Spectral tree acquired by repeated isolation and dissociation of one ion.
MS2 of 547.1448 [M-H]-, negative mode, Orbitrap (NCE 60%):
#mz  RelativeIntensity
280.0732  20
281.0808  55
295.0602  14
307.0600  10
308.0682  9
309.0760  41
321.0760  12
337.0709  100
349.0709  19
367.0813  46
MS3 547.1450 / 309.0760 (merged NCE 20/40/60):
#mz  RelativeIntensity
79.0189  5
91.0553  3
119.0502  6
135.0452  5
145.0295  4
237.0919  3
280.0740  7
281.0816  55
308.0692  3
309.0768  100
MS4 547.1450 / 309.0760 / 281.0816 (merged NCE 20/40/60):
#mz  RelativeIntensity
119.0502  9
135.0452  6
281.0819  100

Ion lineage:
C26H27O13-, minus C8H14O8 gives C18H13O5-, minus CO gives C17H13O4-
{"formula": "C26H28O13", "name": "Chrysin 6-C-glucoside 8-C-arabinoside", "smiles": "O=c1cc(-c2ccccc2)oc2c(C3OCC(O)C(O)C3O)c(O)c(C3OC(CO)C(O)C(O)C3O)c(O)c12", "main_family": "Lamiaceae"}
